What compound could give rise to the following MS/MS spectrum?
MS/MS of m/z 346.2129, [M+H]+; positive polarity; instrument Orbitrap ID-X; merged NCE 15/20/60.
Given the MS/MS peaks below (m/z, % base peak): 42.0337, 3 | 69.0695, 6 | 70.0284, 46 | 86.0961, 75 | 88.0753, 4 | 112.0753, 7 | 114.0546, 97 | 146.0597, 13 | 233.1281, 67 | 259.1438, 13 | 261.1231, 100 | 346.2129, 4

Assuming [M+H]+, what neutral mass results? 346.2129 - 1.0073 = 345.2056 Da.
Candidate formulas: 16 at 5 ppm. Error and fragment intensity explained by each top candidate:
C12H27N9OS -0.9 ppm, 74%
C19H27N3O3 +1.1 ppm, 100%
C9H25F2N9O3 +2.3 ppm, 62%
C14H28ClN7O +3.6 ppm, 74%
C13H28N7O2P +4.1 ppm, 81%
Preferred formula C19H27N3O3 -- +1.1 ppm, RDBE 8, strongest fragment support.
Annotated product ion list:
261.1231 C14H17N2O3+, loss of piperidine (C5H11N)
259.1438 C15H19N2O2+, loss of morpholine (C4H9NO)
233.1281 C13H17N2O2+, loss of C6H11NO
146.0597 C9H8NO+, loss of C10H20N2O2
114.0546 C5H8NO2+, loss of C14H20N2O
86.0961 C5H12N+, loss of C14H16N2O3
70.0284 C3H4NO+, loss of C16H24N2O2
Suggested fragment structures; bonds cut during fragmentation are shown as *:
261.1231 *C(=O)C(Cc1ccccc1)NC(=O)N1CCOCC1
259.1438 *C(=O)NC(Cc1ccccc1)C(=O)N1CCCCC1
233.1281 *C(Cc1ccccc1)NC(=O)N1CCOCC1
114.0546 *C(=O)N1CCOCC1
With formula C19H27N3O3, the structure that explains the spectrum is O=C(NC(Cc1ccccc1)C(=O)N1CCCCC1)N1CCOCC1.
